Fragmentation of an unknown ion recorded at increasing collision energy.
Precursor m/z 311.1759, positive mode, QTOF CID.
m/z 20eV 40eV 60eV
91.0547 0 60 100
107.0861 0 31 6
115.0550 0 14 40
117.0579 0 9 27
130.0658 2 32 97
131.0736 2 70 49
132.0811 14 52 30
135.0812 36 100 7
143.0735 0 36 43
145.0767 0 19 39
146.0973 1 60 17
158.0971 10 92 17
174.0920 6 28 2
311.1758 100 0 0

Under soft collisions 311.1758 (C19H23N2O2+) leads; under hard collisions 91.0547 (C7H7+) leads.
ADDUCT	[M+H]+
FORMULA	C19H22N2O2
SMILES	Cc1cccc(OC(C)C(=O)Nc2cccc3c2CCNC3)c1
